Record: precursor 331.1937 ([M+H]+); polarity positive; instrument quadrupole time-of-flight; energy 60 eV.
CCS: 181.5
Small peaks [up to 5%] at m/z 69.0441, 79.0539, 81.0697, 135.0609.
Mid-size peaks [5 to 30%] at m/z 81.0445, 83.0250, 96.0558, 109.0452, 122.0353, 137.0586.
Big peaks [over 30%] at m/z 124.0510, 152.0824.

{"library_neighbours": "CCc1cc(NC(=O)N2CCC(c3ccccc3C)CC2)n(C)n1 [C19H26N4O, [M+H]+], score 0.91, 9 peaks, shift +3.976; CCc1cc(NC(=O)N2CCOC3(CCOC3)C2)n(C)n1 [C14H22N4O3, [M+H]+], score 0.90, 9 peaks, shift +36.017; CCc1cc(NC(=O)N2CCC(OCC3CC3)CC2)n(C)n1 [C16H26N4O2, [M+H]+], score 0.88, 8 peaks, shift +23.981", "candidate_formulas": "C18H23FN4O (+2.5 ppm), C8H24F2N10S (-3.0 ppm), C15H29F3O2S (+7.2 ppm), C11H28FN4O4P (+9.7 ppm); 29 CHNOPSFCl formulas within 10 ppm", "formula": "C18H23FN4O", "fragments": "152.0824 C7H10N3O+; 124.0510 C5H6N3O+; 109.0452 C7H6F+", "rdbe": "9", "smiles": "CCc1cc(NC(=O)N2CCC(Cc3ccc(F)cc3)C2)n(C)n1"}
